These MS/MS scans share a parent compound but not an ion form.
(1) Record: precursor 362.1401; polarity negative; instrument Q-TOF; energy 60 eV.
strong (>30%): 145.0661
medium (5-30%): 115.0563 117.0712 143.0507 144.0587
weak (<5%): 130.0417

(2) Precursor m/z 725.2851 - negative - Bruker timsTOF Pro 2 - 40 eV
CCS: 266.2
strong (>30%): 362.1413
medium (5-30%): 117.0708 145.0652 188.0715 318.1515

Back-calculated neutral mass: 363.1474 from 362.1401 as [M-H]-, 363.1462 from 725.2851 as [2M-H]-.
formula: C22H21NO4
fragments: from the [2M-H]- precursor, 362.1413 C22H20NO4-; 318.1515 C21H20NO2-; 188.0715 C11H10NO2-; 145.0652 C10H9O-; 117.0708 C9H9-
smiles: Cc1cc2cc(C(=O)N3CC(C(=O)O)C(c4ccccc4)C3)oc2cc1C
